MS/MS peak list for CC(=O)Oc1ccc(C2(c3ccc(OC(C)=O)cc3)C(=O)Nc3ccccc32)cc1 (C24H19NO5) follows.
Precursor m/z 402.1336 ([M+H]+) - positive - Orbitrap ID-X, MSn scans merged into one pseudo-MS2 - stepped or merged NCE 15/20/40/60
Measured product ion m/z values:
1) "115.054","4.7"
2) "141.070","7.7"
3) "151.054","4.4"
4) "166.065","3.2"
5) "167.073","18.4"
6) "168.081","8.8"
7) "169.065","6.8"
8) "196.076","38.7" <C13H10NO+>
9) "197.060","4.7"
10) "223.063","4.0" <C14H9NO2+>
11) "224.071","100.0" <C14H10NO2+>
12) "266.081","7.0" <C16H12NO3+>
